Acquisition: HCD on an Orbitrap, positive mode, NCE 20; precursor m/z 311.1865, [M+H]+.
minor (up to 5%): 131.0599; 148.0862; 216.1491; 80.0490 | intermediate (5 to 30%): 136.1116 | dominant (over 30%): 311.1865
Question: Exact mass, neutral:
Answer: 310.1794
Question: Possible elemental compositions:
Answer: C14H27FO6 (+0.2 ppm), C18H22N4O (-0.4 ppm), C8H20F2N10O (+0.8 ppm); 12 CHNOPSFCl formulas within 5 ppm
Question: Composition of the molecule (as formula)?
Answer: C18H22N4O
Question: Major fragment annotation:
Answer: 148.0862 C8H10N3+; 136.1116 C9H14N+; 131.0599 C8H7N2+
Question: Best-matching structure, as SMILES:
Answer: CC(C)CC(C(=O)NCc1nc2ccccc2[nH]1)n1cccc1
